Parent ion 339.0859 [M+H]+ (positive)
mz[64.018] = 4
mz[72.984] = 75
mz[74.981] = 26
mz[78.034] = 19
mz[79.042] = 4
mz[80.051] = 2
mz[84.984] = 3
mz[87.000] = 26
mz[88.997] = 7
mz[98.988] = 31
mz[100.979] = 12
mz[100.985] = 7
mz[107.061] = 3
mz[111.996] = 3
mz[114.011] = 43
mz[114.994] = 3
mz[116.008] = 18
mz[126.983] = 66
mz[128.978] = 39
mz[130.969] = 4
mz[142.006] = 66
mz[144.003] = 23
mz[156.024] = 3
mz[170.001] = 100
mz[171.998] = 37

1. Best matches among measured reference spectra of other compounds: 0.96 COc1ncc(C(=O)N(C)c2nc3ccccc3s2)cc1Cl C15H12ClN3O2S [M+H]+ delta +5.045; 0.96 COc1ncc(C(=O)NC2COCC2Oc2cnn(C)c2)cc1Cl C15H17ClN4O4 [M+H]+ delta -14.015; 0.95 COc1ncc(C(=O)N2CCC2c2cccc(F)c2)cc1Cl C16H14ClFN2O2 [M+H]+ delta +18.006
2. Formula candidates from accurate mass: C14H15ClN4O4 (+1.3 ppm), C15H10F4N4O (-1.3 ppm), C13H19ClO8 (+5.3 ppm); 106 CHNOPSFCl formulas within 10 ppm
3. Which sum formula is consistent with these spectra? C14H15ClN4O4
4. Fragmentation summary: 170.001 C7H5ClNO2+, 142.006 C6H5ClNO+, 114.011 C5H5ClN+, 107.061 C6H7N2+, 98.988 C4H2ClN+, 79.042 C5H5N+, 78.034 C5H4N+, 64.018 C4H2N+
5. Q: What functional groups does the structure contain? amide; methoxy; pyridine; pyrazole; aryl chloride
6. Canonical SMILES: COc1ncc(C(=O)NC2COCC2Oc2cn[nH]c2)cc1Cl
7. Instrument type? Bruker timsTOF Pro 2
8. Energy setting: 60 eV
9. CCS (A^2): 174.2
